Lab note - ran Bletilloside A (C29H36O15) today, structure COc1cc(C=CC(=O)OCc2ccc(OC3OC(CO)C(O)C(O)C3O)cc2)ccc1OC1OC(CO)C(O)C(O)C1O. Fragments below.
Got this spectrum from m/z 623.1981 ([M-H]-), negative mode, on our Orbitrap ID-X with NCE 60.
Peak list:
<peaks>
134.0367 / 100;
193.0498 / 99;
149.0601 / 18;
117.0341 / 6;
133.0289 / 5
</peaks>
